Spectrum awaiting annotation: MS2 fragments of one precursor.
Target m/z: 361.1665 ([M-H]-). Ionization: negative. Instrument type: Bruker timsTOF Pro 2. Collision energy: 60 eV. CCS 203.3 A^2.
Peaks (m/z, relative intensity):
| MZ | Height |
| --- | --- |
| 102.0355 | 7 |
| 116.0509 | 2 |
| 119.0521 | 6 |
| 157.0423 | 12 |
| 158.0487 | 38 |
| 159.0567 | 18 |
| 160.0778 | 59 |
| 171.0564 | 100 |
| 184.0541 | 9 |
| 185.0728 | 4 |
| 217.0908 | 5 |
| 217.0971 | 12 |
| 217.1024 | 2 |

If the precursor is [M-H]-, then M = 361.1665 + 1.0073 = 362.1738 Da.
64 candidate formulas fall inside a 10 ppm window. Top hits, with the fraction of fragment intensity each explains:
C21H22N4O2 -1.4 ppm, 100%
C14H19FN10O +2.9 ppm, 100%
C18H23FN4O3 -4.5 ppm, 99%
C19H27N2O3P -5.9 ppm, 99%
Explained-intensity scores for C21H22N4O2 and C14H19FN10O are indistinguishable; the molecular formula is C21H22N4O2 (-1.4 ppm, RDBE 13).
The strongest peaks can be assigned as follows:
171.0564 C10H7N2O-, loss of C11H14N2O
160.0778 C10H10NO-, loss of C11H11N3O
159.0567 C9H7N2O-, loss of C12H14N2O
158.0487 C9H6N2O-, loss of C12H15N2O
157.0423 C9H5N2O-, loss of C12H16N2O
Annotated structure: 2-[2-(4-benzoylpiperazin-1-yl)ethyl]-3,4-dihydroquinazolin-4-one (C21H22N4O2), O=C(c1ccccc1)N1CCN(CCc2nc3ccccc3c(=O)[nH]2)CC1
